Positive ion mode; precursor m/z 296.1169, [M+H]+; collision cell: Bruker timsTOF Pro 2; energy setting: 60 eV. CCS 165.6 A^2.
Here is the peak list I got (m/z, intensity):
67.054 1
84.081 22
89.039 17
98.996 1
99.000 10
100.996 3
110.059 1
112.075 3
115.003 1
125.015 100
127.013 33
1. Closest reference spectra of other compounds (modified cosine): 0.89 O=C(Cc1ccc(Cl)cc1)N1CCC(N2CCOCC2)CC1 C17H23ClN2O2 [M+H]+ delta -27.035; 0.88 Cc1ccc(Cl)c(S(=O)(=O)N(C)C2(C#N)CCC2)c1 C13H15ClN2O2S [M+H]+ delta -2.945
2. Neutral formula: C14H18ClN3O2
3. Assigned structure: NC(=O)N1CCCC(C(=O)NCc2ccccc2Cl)C1
